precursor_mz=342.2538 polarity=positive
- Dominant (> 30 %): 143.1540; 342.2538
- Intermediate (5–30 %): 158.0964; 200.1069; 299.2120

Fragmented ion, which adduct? [M+H]+
Provide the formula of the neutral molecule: C21H31N3O
Which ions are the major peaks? 299.2120 C19H27N2O+, 200.1069 C13H14NO+, 158.0964 C11H12N+, 143.1540 C8H19N2+
Putative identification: 3-(1-ETHYL-1H-INDOL-6-YL)-1-[4-(2-METHYLPROPYL)PIPERAZIN-1-YL]PROPAN-1-ONE
Report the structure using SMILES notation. C1CN(CC(C)C)CCN1C(=O)CCc1ccc2ccn(CC)c2c1
Instrument: Orbitrap ID-X
Which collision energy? NCE 20
